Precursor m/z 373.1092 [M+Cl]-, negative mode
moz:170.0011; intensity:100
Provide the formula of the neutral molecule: C17H23ClN2O3. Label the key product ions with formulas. 170.0011 C7H5ClNO2-. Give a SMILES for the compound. CC(C)N(C(=O)COc1ccc(Cl)cc1C(N)=O)C1CCCC1. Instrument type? Orbitrap ID-X. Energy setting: NCE 20.
